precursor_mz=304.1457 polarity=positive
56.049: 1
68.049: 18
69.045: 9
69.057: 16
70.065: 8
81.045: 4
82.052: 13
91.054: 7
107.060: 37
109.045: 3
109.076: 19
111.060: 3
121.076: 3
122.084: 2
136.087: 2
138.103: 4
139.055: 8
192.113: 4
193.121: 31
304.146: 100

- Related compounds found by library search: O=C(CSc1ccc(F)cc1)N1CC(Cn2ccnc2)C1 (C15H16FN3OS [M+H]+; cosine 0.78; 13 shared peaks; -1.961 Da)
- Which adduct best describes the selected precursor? [M+H]+
- Give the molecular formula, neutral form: C16H18FN3O2
- Key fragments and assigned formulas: 193.121 C10H15N3O+; 109.076 C6H9N2+; 107.060 C6H7N2+; 69.057 C4H7N+; 68.049 C4H6N+
- SMILES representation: CC(Oc1ccccc1F)C(=O)N1CC(Cn2ccnc2)C1
- Which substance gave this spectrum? 2-(2-fluorophenoxy)-1-{3-[(1H-imidazol-1-yl)methyl]azetidin-1-yl}propan-1-one
- Which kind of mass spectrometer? Orbitrap ID-X
- CE: merged NCE 20/30/60
